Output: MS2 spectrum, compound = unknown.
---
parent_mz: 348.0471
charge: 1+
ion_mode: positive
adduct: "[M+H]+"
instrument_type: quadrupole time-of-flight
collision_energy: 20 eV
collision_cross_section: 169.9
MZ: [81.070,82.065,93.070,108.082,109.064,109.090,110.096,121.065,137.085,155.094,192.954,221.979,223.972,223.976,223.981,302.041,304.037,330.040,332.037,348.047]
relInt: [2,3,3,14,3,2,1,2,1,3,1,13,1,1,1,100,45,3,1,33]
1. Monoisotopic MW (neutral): 347.0394
2. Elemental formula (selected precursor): C14H16ClFNO4S+
3. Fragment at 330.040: C14H14ClFNO3S+
4. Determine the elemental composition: C14H15ClFNO4S
5. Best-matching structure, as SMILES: O=C(O)C1CC12CCN(S(=O)(=O)c1cc(F)ccc1Cl)CC2
